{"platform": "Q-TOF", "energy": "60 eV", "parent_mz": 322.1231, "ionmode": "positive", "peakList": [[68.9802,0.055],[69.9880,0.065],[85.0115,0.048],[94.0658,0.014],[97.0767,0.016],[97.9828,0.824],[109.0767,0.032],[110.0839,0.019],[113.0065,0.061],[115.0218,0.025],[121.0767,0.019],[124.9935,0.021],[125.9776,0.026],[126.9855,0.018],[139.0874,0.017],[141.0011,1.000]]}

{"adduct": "[M+H]+", "formula": "C15H19N3O3S", "fragments": "141.0011 C6H5O2S+, 113.0065 C5H5OS+, 109.0767 C6H9N2+, 85.0115 C4H5S+, 69.9880 C3H2S+, 68.9802 C3HS+", "smiles": "COc1csc(C(=O)N2CCOCC2c2c(C)n[nH]c2C)c1"}
